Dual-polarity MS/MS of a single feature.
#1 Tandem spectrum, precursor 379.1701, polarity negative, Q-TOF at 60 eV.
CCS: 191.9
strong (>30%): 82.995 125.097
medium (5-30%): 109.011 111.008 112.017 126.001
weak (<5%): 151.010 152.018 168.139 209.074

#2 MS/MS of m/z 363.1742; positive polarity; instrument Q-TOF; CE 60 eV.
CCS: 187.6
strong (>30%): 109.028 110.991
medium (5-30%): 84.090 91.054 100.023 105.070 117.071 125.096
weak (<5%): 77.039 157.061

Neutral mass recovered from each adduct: 380.1774 from 379.1701 as [M-H]-, 380.1775 from 363.1742 as [M+H-H2O]+.
Formula: C19H28N2O4S
Annotate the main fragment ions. from the [M+H-H2O]+ precursor, 125.096 C8H13O+; 110.991 C5H3OS+; 109.028 C6H5O2+; 105.070 C8H9+; 91.054 C7H7+
Proposed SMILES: CC(C)CC(C)(CC(=O)O)C(=O)N1CCCN(C(=O)c2ccsc2)CC1
What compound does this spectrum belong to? 3,5-dimethyl-3-[4-(thiophene-3-carbonyl)-1,4-diazepane-1-carbonyl]hexanoic acid
